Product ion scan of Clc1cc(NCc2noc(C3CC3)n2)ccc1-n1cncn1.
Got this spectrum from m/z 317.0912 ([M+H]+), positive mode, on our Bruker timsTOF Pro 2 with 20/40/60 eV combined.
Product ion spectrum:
102.0342:5[C7H4N+] 117.0463:12 118.0529:8 129.0451:5[C8H5N2+] 132.0563:6 144.0562:15[C8H6N3+] 145.0637:18 152.0143:23 165.0221:8 172.0742:6 179.0251:5 180.0329:22[C8H7ClN3+] 181.0310:4 194.0360:5 207.0439:69[C9H8ClN4+] 317.0920:100[C14H14ClN6O+]
